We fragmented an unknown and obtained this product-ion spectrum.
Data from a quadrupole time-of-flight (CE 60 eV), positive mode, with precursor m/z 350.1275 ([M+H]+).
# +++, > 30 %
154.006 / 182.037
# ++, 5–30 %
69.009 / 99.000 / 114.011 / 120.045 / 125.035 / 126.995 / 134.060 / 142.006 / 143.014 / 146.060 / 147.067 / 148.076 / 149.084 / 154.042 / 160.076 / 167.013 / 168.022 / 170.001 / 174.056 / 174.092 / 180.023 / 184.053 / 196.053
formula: C17H20ClN3O3
groups: amide; benzene ring; aryl chloride
smiles: CC1CN(C(=O)CCc2nc(C(C)C)no2)c2cccc(Cl)c2O1
